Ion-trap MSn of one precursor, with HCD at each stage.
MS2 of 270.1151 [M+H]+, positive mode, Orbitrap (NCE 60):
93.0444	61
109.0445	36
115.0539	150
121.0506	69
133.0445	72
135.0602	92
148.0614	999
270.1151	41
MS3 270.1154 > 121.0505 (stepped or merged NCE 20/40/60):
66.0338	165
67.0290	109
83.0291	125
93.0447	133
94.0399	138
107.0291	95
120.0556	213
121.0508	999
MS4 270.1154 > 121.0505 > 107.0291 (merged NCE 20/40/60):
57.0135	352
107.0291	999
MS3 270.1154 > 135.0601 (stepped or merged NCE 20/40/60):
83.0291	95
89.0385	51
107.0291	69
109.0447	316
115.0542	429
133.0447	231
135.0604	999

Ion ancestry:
C14H13FN5+ -(C9H8FN)-> C5H5N4+
C14H13FN5+ -(C5H5N5)-> C9H8F+
Formula: C14H12FN5. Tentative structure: Fc1cccc2c1CN(c1ncnc3[nH]ncc13)CC2. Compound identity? 8-fluoro-2-{1H-pyrazolo[3,4-d]pyrimidin-4-yl}-1,2,3,4-tetrahydroisoquinoline.
